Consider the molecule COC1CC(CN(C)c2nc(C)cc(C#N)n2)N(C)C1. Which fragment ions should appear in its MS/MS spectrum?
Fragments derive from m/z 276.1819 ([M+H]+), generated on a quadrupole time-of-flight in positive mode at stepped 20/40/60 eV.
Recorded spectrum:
- [128.1074,999]
- [276.1825,581]
- [96.0810,273]
- [94.0654,91]
- [81.0573,72]
- [80.0499,51]
- [82.0649,43]
- [161.0826,39]
- [196.1445,32]
- [84.0811,29]
- [179.1182,28]
- [213.1138,28]
- [244.1560,27]
- [187.0983,27]
- [100.0758,26]
- [85.0648,25]
